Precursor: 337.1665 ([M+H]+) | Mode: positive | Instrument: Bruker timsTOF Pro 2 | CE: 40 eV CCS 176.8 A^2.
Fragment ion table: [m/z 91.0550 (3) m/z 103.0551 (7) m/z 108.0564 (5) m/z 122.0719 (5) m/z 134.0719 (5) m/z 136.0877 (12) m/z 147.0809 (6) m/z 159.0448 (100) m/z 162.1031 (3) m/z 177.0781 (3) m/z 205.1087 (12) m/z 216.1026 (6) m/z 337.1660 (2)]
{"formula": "C19H20N4O2", "groups": "amide; benzene ring; furan", "smiles": "Cc1cccc2cc(C(=O)N3CCCN(c4cccnn4)CC3)oc12"}
